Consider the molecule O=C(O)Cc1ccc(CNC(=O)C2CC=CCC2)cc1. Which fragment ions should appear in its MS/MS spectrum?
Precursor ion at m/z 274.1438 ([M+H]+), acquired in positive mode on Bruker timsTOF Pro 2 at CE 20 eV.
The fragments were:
30-100% | 149.0599 [C9H9O2+], 274.1443 [C16H20NO3+]
5-30% | 107.0496 [C7H7O+], 126.0917 [C7H12NO+], 228.1386 [C15H18NO+]
0-5% | 81.0703 [C6H9+], 105.0699 [C8H9+], 109.0651 [C7H9O+], 138.0917 [C8H12NO+]
